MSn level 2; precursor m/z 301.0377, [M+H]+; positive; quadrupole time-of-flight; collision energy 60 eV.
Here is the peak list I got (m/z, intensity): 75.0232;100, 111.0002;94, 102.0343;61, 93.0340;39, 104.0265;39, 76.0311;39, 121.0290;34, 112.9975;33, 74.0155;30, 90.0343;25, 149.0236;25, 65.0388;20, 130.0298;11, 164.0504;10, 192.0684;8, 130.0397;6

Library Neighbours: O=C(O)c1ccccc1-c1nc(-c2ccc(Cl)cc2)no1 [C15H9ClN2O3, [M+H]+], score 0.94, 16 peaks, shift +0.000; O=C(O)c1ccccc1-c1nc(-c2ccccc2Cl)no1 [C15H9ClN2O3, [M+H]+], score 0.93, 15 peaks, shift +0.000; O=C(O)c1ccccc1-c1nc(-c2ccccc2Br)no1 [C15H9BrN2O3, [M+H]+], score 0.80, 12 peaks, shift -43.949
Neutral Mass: 300.0302
Candidate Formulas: C15H9ClN2O3 (+0.8 ppm), C9H10ClN6O2P (+4.3 ppm), C13H8ClF3N2O (+9.0 ppm); 70 CHNOPSFCl formulas within 10 ppm
Formula: C15H9ClN2O3
Fragments: 111.0002 C6H4Cl+; 93.0340 C6H5O+; 75.0232 C6H3+
Smiles: O=C(O)c1ccccc1-c1nc(-c2cccc(Cl)c2)no1
Name: 2-[3-(3-chlorophenyl)-1,2,4-oxadiazol-5-yl]benzoic acid
